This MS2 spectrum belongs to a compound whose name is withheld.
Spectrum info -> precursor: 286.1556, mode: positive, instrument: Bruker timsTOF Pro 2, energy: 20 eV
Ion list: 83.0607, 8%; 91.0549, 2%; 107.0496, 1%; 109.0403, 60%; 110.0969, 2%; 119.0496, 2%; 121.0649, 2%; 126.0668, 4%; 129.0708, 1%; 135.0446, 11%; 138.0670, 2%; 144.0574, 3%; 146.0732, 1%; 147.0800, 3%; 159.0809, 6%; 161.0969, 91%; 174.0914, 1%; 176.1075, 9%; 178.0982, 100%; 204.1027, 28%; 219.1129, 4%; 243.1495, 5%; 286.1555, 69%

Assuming [M+H]+, subtracting the adduct gives 286.1556 - 1.0073 = 285.1483 Da for the neutral.
Searched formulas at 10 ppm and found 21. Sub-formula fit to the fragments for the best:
C13H20FN3O3 -1.9 ppm, 88%
C16H19N3O2 +2.1 ppm, 100%
C11H20ClN7 +5.1 ppm, 94%
C9H16FN9O +7.5 ppm, 89%
Record: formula C16H19N3O2; mass accuracy +2.1 ppm; RDBE 9; chosen by fragment support.
Fragments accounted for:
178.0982 C9H12N3O+, loss of C7H8O
176.1075 C11H14NO+, loss of C5H6N2O
161.0969 C11H13O+, loss of C5H7N3O
109.0403 C5H5N2O+, loss of C11H15NO
83.0607 C4H7N2+, loss of C12H13NO2
Annotation: COc1ccc(C2CCCN2c2nc(C3CC3)no2)cc1, C16H19N3O2
